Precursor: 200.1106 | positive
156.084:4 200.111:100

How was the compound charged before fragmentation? [M+H]+. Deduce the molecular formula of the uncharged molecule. C10H17NOS. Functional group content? tertiary amine; thioether; piperidine. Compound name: Cevimeline. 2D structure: CC1OC2(CS1)CN1CCC2CC1. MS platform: Orbitrap ID-X. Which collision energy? NCE 20.
